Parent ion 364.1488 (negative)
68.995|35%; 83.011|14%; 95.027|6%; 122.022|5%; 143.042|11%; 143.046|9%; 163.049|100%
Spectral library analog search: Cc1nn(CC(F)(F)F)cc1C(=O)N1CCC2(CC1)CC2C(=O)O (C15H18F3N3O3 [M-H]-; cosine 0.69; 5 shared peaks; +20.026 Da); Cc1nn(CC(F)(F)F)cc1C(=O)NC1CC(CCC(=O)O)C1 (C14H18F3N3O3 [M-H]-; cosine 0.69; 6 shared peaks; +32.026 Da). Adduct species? [M+HCOO]-. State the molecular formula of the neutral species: C14H20F3N3O2. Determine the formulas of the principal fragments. 163.049 C6H6F3N2-; 143.042 C6H5F2N2-; 83.011 C2H2F3-; 68.995 CF3-. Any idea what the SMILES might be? COC1(C(C)NC(=O)c2cn(CC(F)(F)F)nc2C)CCC1. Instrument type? Bruker timsTOF Pro 2. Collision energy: 60 eV. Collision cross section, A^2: 181.5.
